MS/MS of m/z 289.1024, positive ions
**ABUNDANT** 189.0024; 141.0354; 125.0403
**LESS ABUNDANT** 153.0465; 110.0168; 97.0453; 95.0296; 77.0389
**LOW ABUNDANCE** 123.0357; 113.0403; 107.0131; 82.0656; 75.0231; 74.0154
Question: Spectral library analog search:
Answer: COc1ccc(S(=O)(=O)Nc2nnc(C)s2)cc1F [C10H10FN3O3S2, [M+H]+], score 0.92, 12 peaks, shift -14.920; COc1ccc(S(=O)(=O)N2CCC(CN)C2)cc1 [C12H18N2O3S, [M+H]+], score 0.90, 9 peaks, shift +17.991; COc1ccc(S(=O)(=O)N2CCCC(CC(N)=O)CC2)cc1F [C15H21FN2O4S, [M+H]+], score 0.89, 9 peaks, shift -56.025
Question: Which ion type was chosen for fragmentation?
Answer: [M+H]+
Question: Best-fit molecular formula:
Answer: C12H17FN2O3S
Question: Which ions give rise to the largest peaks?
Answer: 189.0024 C7H6FO3S+; 125.0403 C7H6FO+; 110.0168 C6H3FO+; 97.0453 C6H6F+; 95.0296 C6H4F+; 82.0656 C5H8N+; 77.0389 C6H5+
Question: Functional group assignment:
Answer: methoxy, primary amine, sulfonamide, benzene ring, piperidine, aryl fluoride
Question: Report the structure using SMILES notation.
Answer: S(=O)(=O)(c1ccc(OC)c(F)c1)N1CCCC(N)C1
Question: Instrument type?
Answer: Bruker timsTOF Pro 2
Question: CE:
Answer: 40 eV
Question: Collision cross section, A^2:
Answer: 166.8
